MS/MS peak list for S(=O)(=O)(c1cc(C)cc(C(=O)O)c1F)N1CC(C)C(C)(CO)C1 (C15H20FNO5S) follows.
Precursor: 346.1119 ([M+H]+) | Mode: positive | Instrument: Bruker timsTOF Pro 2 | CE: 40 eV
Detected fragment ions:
97.0457[100] <C6H6F+>,216.9970[48] <C8H6FO4S+>,181.0419[30],105.0341[29] <C7H5O+>,96.0818[25] <C6H10N+>,110.0977[23] <C7H12N+>,153.0351[20] <C8H6FO2+>,201.0022[18] <C8H6FO3S+>,77.0393[17],125.0408[16] <C7H6FO+>,133.0295[11],112.1122[11] <C7H14N+>,169.0300[8],219.0124[7] <C8H8FO4S+>,82.0662[6] <C5H8N+>,141.0348[4] <C7H6FO2+>,87.0696[4] <C4H9NO+>,83.0864[4] <C6H11+>,109.0459[4] <C7H6F+>,328.1000[3] <C15H19FNO4S+>
CCS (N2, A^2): 173.6
